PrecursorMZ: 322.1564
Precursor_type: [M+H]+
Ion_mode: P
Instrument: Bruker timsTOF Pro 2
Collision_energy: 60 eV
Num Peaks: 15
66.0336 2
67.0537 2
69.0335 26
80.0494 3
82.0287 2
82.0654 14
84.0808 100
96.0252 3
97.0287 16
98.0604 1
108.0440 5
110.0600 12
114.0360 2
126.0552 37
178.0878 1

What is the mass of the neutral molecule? 321.1489
Possible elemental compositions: C16H20FN3O3 (+0.8 ppm), C12H19N9S (+2.2 ppm), C19H19N3O2 (+4.3 ppm), C9H17F2N9O2 (+5.6 ppm); 33 CHNOPSFCl formulas within 10 ppm
What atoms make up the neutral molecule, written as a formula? C16H20FN3O3
Annotated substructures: amide, pyridine, piperidine, aryl fluoride
Can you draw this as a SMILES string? CNC(=O)C1(C(=O)N2CCCC(Oc3ncccc3F)C2)CC1
Compound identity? 1-{3-[(3-fluoropyridin-2-yl)oxy]piperidine-1-carbonyl}-N-methylcyclopropane-1-carboxamide
